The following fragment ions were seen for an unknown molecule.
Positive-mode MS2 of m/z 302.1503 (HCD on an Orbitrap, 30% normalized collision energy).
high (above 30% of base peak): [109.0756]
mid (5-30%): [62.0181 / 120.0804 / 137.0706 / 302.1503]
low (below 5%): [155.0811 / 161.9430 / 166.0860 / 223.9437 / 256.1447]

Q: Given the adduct [M+H]+, what is the neutral mass? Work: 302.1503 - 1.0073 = 301.1430 Da.
Q: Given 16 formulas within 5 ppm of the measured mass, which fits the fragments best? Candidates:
C9H19N9OS -1.0 ppm, 95%
C16H19N3O3 +1.3 ppm, 94%
C13H20FN3O4 -2.5 ppm, 94%
C11H20ClN7O +4.1 ppm, 90%
C10H20N7O2P +4.7 ppm, 93%
Rather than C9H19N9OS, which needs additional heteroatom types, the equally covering C16H19N3O3 is selected (+1.3 ppm, RDBE 9).
Candidate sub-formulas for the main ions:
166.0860 C9H12NO2+, loss of C7H8N2O
137.0706 C7H9N2O+, loss of C9H11NO2
120.0804 C8H10N+, loss of C8H10N2O3; phenylalanine immonium
109.0756 C6H9N2+, loss of C10H11NO3
What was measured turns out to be Cc1n[nH]c(C)c1CC(=O)NC(Cc1ccccc1)C(=O)O, i.e. C16H19N3O3.
